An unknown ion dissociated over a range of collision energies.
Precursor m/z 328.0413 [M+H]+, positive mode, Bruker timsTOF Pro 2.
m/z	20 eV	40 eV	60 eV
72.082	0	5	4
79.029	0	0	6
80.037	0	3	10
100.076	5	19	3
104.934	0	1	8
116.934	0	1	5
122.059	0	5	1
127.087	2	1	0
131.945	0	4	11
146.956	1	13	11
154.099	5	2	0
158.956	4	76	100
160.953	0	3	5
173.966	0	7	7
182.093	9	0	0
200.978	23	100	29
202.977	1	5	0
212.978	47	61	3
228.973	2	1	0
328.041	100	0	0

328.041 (C11H15BrN5O2+) rules the low-energy spectrum, and 158.956 (C4H4BrN2+) rules the high-energy one.
Annotated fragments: 212.978 C6H6BrN4+; 200.978 C5H6BrN4+; 158.956 C4H4BrN2+; 146.956 C3H4BrN2+; 100.076 C5H10NO+; 80.037 C4H4N2+. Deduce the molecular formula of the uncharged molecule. C11H14BrN5O2. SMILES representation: CC1CNCC(c2nc(Cn3cc(Br)cn3)no2)O1.
